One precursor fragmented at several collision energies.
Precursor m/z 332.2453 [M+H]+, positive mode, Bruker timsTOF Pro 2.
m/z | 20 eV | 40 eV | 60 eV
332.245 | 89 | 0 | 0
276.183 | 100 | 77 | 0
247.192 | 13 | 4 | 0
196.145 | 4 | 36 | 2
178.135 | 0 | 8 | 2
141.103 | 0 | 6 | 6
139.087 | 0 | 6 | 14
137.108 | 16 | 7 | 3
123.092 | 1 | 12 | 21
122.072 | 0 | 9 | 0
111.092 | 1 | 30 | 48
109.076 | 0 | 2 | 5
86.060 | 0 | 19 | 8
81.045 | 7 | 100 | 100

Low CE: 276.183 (C14H22N5O+) most intense. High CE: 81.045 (C4H5N2+) most intense.
What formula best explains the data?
C18H29N5O
Give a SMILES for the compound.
Cc1nn(C)c(C)c1C1OCCC1NCc1cnn(C(C)(C)C)c1
